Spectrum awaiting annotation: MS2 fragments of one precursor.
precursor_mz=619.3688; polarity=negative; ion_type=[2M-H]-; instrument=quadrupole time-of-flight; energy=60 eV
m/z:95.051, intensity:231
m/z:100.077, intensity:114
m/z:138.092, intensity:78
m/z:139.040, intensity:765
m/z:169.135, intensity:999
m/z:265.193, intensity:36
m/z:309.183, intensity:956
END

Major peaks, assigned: 309.183 C16H25N2O4-, 169.135 C9H17N2O-, 139.040 C7H7O3-, 100.077 C5H10NO-, 95.051 C6H7O-. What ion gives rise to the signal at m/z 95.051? C6H7O-. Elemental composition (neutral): C16H26N2O4. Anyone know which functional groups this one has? carboxylic acid, amide, piperazine. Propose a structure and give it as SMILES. CC(C)(C)C(=O)N1CCN(C(=O)CC2(CC(=O)O)CC2)CC1.
